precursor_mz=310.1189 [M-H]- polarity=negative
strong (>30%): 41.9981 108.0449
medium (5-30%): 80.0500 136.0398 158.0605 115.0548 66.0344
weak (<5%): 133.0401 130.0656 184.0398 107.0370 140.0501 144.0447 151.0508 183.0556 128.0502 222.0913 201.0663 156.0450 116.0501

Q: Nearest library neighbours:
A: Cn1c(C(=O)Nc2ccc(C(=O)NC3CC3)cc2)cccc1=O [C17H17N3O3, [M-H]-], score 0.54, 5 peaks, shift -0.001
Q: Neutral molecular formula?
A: C17H17N3O3
Q: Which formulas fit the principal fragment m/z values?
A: 108.0449 C6H6NO-; 80.0500 C5H6N-; 41.9981 CNO-
Q: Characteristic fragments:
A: 41.9981 = cyanate
Q: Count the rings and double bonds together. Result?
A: 11
Q: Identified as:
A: (3S)-2-(2-hydroxy-6-methylpyridine-4-carbonyl)-1,2,3,4-tetrahydroisoquinoline-3-carboxamide
Q: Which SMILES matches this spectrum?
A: c1ccc2c(c1)CN(C(=O)c1cc(C)[nH]c(=O)c1)C(C(N)=O)C2
Q: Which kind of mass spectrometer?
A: Orbitrap ID-X
Q: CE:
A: NCE 60%
